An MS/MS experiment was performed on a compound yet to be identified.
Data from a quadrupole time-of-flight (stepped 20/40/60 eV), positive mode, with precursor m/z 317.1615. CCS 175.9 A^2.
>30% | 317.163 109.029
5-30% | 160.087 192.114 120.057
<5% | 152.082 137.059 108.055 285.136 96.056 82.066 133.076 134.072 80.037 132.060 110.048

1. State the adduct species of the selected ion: [M+H]+
2. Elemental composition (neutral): C16H20N4O3
3. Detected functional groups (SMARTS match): amide; methoxy; aniline nitrogen; pyrrolidine; furan; pyrimidine
4. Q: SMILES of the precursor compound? COC1CC(CNC(=O)c2cocc2C)N(c2ccncn2)C1
